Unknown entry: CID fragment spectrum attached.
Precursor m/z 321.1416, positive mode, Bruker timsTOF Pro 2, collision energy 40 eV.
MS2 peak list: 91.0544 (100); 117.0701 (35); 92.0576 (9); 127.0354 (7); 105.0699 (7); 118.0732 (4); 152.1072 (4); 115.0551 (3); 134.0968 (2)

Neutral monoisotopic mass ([M+H]+): 321.1416 - 1.0073 = 320.1343 Da
Formula: C17H18F2N2O2, +2.2 ppm, RDBE 9 (one of 46 candidates at 10 ppm).
Breaking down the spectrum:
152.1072 C9H14NO+, loss of C8H5F2NO
127.0354 C7H5F2+, loss of C10H14N2O2
117.0701 C9H9+, loss of C8H10F2N2O2
105.0699 C8H9+, loss of C9H10F2N2O2
91.0544 C7H7+, loss of C10H12F2N2O2; benzyl/tropylium
Annotation: O=C(NCc1cc(F)ccc1F)NC(CO)Cc1ccccc1, C17H18F2N2O2
